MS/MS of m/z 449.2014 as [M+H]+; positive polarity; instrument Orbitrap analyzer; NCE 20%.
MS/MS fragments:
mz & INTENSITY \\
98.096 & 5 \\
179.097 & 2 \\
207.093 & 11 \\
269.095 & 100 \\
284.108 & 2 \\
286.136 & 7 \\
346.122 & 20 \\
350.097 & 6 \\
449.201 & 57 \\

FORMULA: C22H29FN4O3S
PRECURSOR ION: C22H30FN4O3S+
FRAGMENTS: 286.136 C16H17FN3O+, 269.095 C12H17N2O3S+, 207.093 C11H12FN2O+
NAME: 1-(2-FLUOROPHENYL)-4-{1-METHYL-4-[(4-METHYLPIPERIDIN-1-YL)SULFONYL]-1H-PYRROLE-2-CARBONYL}PIPERAZINE
SMILES: Fc1ccccc1N1CCN(C(=O)c2cc(S(=O)(=O)N3CCC(C)CC3)cn2C)CC1
